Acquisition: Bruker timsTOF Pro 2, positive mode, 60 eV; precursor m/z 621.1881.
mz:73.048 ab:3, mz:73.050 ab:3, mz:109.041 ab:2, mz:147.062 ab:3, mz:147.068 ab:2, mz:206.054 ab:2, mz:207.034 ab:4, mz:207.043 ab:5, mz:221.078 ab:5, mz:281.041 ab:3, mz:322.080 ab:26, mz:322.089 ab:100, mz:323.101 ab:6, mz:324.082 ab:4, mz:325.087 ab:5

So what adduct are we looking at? [2M+Na]+
Identify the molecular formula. C14H18FNO3S
Q: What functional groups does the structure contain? amide, sulfone, benzene ring, pyrrolidine, aryl fluoride
Which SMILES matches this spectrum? CS(=O)(=O)CCC(=O)N1CCC(c2cccc(F)c2)C1
